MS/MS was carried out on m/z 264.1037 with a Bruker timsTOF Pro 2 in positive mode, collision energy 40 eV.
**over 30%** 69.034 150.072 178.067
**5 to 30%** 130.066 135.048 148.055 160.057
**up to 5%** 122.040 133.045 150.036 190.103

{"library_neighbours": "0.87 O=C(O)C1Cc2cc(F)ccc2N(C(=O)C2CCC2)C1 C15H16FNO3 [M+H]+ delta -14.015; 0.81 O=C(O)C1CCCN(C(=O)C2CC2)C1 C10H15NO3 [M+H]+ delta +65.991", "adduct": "[M+H]+", "candidate_formulas": "C7H14FN7OS (-0.1 ppm), C14H14FNO3 (+2.5 ppm), C17H13NO2 (+6.8 ppm), C7H17N7S2 (-8.6 ppm); 19 CHNOPSFCl formulas within 10 ppm", "formula": "C14H14FNO3", "precursor_ion": "C14H15FNO3+", "fragments": "190.103 C12H13FN+; 178.067 C10H9FNO+; 160.057 C10H7FN+; 150.072 C9H9FN+; 148.055 C9H7FN+; 135.048 C8H6FN+; 69.034 C4H5O+", "smiles": "O=C(O)C1Cc2cc(F)ccc2N(C(=O)C2CC2)C1"}
